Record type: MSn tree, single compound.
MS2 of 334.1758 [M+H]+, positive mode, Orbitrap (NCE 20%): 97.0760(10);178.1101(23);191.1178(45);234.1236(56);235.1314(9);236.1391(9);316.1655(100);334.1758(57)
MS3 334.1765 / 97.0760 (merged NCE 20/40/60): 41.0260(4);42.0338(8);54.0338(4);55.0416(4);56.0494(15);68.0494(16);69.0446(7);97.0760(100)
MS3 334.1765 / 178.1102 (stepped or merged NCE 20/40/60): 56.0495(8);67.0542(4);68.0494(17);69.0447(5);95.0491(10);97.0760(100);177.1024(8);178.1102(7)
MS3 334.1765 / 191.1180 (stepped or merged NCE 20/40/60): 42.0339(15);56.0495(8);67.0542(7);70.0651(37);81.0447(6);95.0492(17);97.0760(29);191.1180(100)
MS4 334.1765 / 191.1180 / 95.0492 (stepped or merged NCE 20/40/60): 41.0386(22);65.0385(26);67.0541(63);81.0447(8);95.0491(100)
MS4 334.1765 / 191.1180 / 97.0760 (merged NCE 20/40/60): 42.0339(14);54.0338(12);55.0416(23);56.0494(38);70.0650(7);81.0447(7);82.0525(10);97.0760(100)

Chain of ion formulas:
C17H24N3O4+, minus C12H15NO4 gives C5H9N2+
C17H24N3O4+, minus C7H10NO3 gives C10H14N2O+
C17H24N3O4+, minus C6H9NO3 gives C11H15N2O+, minus C5H8N2 gives C6H7O+
C17H24N3O4+, minus C6H9NO3 gives C11H15N2O+, minus C6H6O gives C5H9N2+
{"formula": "C17H23N3O4", "smiles": "O=C(CN1CCN(CC(O)c2ccco2)CC1)NCc1ccco1"}
